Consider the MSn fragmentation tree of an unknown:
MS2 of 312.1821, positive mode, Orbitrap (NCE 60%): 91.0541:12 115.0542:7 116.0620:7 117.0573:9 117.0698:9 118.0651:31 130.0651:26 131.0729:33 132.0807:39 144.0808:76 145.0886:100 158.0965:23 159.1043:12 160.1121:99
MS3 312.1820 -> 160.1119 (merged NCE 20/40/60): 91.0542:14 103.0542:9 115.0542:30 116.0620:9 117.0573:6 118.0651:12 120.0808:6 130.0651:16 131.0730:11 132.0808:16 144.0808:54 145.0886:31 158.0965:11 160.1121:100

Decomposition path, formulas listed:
C17H22N5O+ -(C6H8N4O)-> C11H14N+
{"adduct": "[M+H]+", "formula": "C17H21N5O", "smiles": "CN(C)c1ccc(C2(C(=O)N3CC(n4cncn4)C3)CC2)cc1"}
